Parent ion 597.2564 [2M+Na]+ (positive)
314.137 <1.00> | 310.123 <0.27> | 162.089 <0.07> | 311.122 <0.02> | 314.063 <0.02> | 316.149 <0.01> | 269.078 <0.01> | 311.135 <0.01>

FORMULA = C14H19F2NO3
GROUPS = amide; alcohol; methoxy; benzene ring; aryl fluoride
SMILES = COc1c(F)ccc(F)c1C(=O)NCCC(O)C(C)C
NAME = 3,6-difluoro-N-(3-hydroxy-4-methylpentyl)-2-methoxybenzamide
INSTRUMENT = Bruker timsTOF Pro 2
COLLISION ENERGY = 60 eV
CCS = 236.3
